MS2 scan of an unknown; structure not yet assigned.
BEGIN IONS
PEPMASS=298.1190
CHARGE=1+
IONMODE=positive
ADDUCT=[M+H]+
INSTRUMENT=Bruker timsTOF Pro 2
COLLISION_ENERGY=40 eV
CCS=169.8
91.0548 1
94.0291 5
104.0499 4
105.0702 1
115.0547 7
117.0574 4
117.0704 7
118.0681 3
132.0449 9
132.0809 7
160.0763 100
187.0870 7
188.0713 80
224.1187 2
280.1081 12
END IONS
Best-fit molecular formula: C16H15N3O3
What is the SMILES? O=C(Nc1ncccc1O)c1cccc(N2CCCC2=O)c1
